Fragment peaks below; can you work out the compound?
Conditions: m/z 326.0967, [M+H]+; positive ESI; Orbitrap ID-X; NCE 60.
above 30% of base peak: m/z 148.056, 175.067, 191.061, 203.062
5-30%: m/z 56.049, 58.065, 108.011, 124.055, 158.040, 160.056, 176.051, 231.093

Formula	C14H16FN3O3S
Rdbe	8
Groups	sulfonamide, benzene ring, aryl fluoride
Smiles	N(CCCn1nc(-c2ccc(F)cc2)ccc1=O)S(C)(=O)=O
